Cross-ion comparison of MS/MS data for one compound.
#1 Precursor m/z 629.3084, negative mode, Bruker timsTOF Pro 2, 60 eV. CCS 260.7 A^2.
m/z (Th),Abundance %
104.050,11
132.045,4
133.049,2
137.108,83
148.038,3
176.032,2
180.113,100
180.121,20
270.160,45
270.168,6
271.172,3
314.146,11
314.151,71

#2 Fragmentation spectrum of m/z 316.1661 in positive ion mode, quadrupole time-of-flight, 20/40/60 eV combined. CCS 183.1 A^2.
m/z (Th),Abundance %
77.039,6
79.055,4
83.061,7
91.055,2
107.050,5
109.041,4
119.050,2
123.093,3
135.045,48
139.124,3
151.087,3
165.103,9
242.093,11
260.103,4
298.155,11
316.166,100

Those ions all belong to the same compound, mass 315.1578 from 629.3084 as [2M-H]-, 315.1588 from 316.1661 as [M+H]+.
Q: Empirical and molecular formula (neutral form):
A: C17H21N3O3
Q: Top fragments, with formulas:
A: from the [2M-H]- precursor, 314.151 C17H20N3O3-; 270.160 C16H20N3O-; 180.113 C9H14N3O-; 137.108 C8H13N2-; 104.050 C7H6N-
Q: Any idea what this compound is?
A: 3-{[(3-tert-butyl-1-methyl-1H-pyrazol-5-yl)formamido]methyl}benzoic acid
Q: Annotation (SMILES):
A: c1cc(CNC(=O)c2cc(C(C)(C)C)nn2C)cc(C(=O)O)c1
